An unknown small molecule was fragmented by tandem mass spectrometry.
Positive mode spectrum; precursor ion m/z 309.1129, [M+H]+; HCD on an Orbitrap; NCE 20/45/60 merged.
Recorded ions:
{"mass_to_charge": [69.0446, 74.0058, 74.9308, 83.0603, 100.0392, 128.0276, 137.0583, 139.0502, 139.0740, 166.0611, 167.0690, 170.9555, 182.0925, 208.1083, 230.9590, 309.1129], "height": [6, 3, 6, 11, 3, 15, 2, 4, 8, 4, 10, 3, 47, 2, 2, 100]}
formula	C12H16N6O2S
smiles	c1(N2CCN(c3nc(OC)cc(OC)n3)CC2)cnsn1
